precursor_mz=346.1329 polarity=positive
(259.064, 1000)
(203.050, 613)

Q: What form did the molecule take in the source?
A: [M+H]+
Q: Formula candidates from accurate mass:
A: C13H23ClF3N3S (+0.8 ppm), C18H20ClN3O2 (+3.5 ppm), C12H20F4N3O2P (+7.8 ppm), C10H17FN9O2P (+8.5 ppm); 64 CHNOPSFCl formulas within 10 ppm
Q: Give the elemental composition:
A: C18H20ClN3O2
Q: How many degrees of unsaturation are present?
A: 10
Q: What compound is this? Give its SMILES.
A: CCN(C)C(=O)CNC(=O)c1cc(C2CC2)nc2ccc(Cl)cc12
Q: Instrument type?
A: Bruker timsTOF Pro 2
Q: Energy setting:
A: 40 eV
Q: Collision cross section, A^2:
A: 189.5
